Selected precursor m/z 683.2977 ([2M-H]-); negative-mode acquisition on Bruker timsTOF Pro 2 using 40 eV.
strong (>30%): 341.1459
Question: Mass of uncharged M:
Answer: 342.1528
Question: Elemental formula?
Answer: C13H17F3N8
Question: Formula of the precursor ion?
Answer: C26H33F6N16-
